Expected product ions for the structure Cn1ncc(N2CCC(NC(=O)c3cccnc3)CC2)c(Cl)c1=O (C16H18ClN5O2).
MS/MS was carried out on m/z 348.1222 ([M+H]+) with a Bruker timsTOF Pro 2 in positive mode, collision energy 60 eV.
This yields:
S [30-100%]: [78.034	106.029	172.028]
M [5-30%]: [80.050	123.056]
W [0-5%]: [81.045	87.995	108.044	118.066	126.012	137.058	142.006	143.001	144.009	154.006	159.021	170.012	186.044	190.096]
Collision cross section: 175.9
